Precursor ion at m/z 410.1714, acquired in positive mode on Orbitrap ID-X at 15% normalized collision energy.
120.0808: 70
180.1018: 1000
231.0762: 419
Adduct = [M+H]+
Neutral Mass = 409.1638
Formula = C22H23N3O5
Class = Organic acids and derivatives > Carboxylic acids and derivatives > Amino acids, peptides, and analogues
Groups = ester; amide; lactam; methoxy; benzene ring
Smiles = COC(=O)C(Cc1ccccc1)NC(=O)CCC1NC(=O)c2ccccc2NC1=O
